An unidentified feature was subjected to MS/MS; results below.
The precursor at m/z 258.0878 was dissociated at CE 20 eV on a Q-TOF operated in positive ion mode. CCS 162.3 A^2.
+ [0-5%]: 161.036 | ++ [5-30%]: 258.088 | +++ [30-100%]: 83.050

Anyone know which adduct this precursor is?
[M+H]+
What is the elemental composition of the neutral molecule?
C13H11N3O3
Q: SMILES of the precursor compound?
CC1CC1c1nc(-c2ccc3oc(=O)[nH]c3c2)no1
Q: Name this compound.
5-[5-(2-methylcyclopropyl)-1,2,4-oxadiazol-3-yl]-2,3-dihydro-1,3-benzoxazol-2-one
